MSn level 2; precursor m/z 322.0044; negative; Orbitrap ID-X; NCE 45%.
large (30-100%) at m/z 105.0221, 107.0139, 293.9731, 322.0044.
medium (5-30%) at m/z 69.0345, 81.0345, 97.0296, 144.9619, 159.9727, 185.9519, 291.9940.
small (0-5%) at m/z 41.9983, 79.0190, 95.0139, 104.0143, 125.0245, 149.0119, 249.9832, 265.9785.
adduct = [M-H]-
formula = C15H11Cl2NO3
smiles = O=C(Nc1cc(Cl)cc(Cl)c1)c1ccc2c(c1)OCCO2
